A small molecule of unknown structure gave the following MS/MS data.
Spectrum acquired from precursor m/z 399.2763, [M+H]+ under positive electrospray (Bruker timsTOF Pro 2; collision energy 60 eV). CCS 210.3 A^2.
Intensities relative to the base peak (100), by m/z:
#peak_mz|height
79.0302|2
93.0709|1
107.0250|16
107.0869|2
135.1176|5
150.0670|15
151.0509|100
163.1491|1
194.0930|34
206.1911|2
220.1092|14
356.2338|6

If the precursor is [M+H]+, then M = 399.2763 - 1.0073 = 398.2690 Da.
Mass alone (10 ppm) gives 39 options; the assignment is C23H34N4O2, error +2.1 ppm, RDBE 9.
Interpretation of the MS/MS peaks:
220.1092 C11H14N3O2+, loss of C12H21N
194.0930 C9H12N3O2+, loss of C14H23N
151.0509 C7H7N2O2+, loss of C16H28N2
150.0670 C7H8N3O+, loss of C16H27NO
107.0250 C5H3N2O+, loss of C18H32N2O
Best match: 1-[2-(adamantan-1-yl)ethyl]-4-{5H,6H,8H-imidazo[2,1-c][1,4]oxazine-2-carbonyl}piperazine (C23H34N4O2), SMILES O=C(c1cn2c(n1)COCC2)N1CCN(CCC23CC4CC(CC(C4)C2)C3)CC1
